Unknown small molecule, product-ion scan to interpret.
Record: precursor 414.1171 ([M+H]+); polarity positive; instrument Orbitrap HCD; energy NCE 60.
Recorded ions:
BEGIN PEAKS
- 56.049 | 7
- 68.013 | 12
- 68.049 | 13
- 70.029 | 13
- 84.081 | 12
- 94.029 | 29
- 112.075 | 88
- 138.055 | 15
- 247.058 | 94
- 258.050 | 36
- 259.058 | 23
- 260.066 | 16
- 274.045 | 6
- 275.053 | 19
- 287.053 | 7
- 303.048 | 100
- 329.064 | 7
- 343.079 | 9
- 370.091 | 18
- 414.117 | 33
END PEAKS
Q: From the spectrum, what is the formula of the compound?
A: C25H19NO3S
Q: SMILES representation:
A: O=c1cc(N2CCOCC2)oc2c(-c3cccc4c3sc3ccccc34)cccc12
